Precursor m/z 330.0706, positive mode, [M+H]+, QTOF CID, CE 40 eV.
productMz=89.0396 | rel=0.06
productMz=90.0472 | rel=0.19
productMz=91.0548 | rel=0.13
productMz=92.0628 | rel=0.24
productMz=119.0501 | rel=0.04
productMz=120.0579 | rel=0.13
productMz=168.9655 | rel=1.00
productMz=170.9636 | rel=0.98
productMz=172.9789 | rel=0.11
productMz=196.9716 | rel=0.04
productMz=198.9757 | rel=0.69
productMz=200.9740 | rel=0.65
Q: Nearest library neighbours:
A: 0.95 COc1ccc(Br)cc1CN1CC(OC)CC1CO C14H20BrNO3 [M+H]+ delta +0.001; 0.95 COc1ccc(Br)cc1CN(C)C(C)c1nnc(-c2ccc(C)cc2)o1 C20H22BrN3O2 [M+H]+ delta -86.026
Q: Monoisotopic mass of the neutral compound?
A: 329.0627
Q: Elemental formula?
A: C14H20BrNO3
Q: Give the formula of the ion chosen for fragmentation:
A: C14H21BrNO3+
Q: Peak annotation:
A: 198.9757 C8H8BrO+; 168.9655 C7H6Br+; 120.0579 C8H8O+; 119.0501 C8H7O+; 92.0628 C7H8+; 91.0548 C7H7+; 90.0472 C7H6+; 89.0396 C7H5+
Q: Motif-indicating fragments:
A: 91.0548 = benzyl/tropylium
Q: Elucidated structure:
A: C1CC(O)(CNCc2cc(Br)ccc2OC)CCO1
